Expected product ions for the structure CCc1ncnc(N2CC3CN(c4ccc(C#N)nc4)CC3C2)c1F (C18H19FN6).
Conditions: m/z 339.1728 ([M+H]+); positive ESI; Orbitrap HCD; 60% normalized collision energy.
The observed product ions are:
44.049 4
67.054 3
112.043 3
127.067 100
132.056 4
142.078 3
146.071 13
148.087 3
154.078 17
168.093 8
170.071 4
171.079 3
184.087 4
194.109 3
198.103 4
206.109 3
213.114 6
339.173 6
